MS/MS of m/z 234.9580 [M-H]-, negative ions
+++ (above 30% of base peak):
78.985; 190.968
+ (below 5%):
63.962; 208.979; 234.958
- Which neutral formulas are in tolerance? C5H7Cl2FO5 (-0.8 ppm), C6H5ClN2O4S (-2.5 ppm), C7H6ClFN2S2 (+3.3 ppm); 11 CHNOPSFCl formulas within 5 ppm
- Which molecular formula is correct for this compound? C6H5ClN2O4S
- What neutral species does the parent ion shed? CO2 (carbon dioxide) to 190.968
- What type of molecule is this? Diazines / Pyrimidines and pyrimidine derivatives
- Structure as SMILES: CS(=O)(=O)c1ncc(Cl)c(C(=O)O)n1
- Which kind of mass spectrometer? Orbitrap ID-X
- CE: 20% (normalized)
